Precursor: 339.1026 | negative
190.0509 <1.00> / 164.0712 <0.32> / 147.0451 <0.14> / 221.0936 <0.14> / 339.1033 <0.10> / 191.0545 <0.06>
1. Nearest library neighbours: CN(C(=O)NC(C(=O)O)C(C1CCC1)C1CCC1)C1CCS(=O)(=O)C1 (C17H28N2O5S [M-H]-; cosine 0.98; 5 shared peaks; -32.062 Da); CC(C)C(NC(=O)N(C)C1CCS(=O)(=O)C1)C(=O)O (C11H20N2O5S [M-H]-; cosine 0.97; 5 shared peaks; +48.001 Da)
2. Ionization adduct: [M-H]-
3. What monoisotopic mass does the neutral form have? 340.1093
4. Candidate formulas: C15H17F5O3 (+0.3 ppm), C15H20N2O5S (+1.7 ppm), C12H18F6O4 (-3.1 ppm), C18H25ClS2 (+3.7 ppm); 82 CHNOPSFCl formulas within 10 ppm
5. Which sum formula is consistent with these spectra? C15H20N2O5S
6. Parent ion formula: C15H19N2O5S-
7. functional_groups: carboxylic acid, sulfone, urea, benzene ring
8. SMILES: CN(C(=O)NC(Cc1ccccc1)C(=O)O)C1CCS(=O)(=O)C1
9. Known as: (2S)-2-{[(1,1-dioxo-1lambda6-thiolan-3-yl)(methyl)carbamoyl]amino}-3-phenylpropanoic acid
10. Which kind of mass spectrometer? Bruker timsTOF Pro 2
11. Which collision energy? 20 eV
12. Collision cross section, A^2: 179.8
